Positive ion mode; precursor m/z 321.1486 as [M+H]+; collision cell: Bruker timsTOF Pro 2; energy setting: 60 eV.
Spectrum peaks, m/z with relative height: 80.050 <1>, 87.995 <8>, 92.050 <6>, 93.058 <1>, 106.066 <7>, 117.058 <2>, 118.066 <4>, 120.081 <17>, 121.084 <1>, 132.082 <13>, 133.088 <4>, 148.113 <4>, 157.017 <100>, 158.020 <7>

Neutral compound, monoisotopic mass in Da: 320.1404
State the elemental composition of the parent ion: C16H22ClN4O+
Propose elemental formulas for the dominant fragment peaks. 157.017 C6H6ClN2O+; 132.082 C9H10N+; 120.081 C8H10N+
What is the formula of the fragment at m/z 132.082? C9H10N+
How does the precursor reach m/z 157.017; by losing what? C10H16N2
Formula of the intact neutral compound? C16H21ClN4O
Q: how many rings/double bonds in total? 8
Connectivity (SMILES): Cc1c(Cl)c(C(=O)NCC(c2cccnc2)C(C)C)nn1C
